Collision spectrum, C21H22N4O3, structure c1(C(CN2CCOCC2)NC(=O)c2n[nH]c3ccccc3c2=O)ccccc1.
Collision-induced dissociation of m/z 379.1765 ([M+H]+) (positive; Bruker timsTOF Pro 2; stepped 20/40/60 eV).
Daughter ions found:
# dominant (>30%)
379.177 [C21H23N4O3+], 292.109 [C17H14N3O2+], 190.124 [C12H16NO+], 172.051 [C9H6N3O+]
# intermediate (5-30%)
173.039, 145.040 [C8H5N2O+], 120.082 [C8H10N+], 117.060, 105.071 [C8H9+], 103.055 [C8H7+], 91.055 [C7H7+]
# minor (<5%)
144.082 [C10H10N+]
Ion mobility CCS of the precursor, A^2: 193.8
